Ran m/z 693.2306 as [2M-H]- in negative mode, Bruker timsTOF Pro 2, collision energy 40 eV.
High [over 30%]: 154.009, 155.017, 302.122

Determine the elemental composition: C18H21NO4S. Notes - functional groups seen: carboxylic acid; aniline nitrogen; sulfonamide; benzene ring. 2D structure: CC(C)c1ccc(N(C)S(=O)(=O)c2cccc(CC(=O)O)c2)cc1.
